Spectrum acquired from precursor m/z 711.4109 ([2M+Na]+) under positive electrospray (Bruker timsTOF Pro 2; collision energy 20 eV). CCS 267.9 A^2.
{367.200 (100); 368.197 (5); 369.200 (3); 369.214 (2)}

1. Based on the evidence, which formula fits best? C20H28N2O3
